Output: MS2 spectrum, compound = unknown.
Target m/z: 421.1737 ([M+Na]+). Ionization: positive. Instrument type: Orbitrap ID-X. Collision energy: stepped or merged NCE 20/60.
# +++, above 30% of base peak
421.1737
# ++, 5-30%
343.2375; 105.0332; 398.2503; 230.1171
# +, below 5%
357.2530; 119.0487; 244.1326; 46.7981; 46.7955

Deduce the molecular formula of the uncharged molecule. C22H26N2O5. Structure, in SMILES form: COCCCn1c(C2CCCCC2)nc2oc3cc(OC)ccc3c(=O)c2c1=O.
